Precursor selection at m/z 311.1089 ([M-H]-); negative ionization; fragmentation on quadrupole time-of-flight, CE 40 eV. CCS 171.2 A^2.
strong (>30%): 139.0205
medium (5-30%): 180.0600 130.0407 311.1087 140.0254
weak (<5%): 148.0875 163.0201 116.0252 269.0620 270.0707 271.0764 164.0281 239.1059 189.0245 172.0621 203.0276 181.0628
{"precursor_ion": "C15H15N6S-", "formula": "C15H16N6S", "rdbe": "11", "smiles": "Cc1nc(Sc2nnc(C3CC3)n2C2CC2)c2cc[nH]c2n1"}
